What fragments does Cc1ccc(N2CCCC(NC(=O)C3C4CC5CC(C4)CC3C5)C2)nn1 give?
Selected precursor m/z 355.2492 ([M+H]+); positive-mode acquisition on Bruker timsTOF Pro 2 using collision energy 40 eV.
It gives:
S, > 30 %: 193.145. M, 5–30 %: 355.250, 194.143, 176.119, 135.117. W, ≤ 5 %: 122.072.
Collision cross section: 190.0
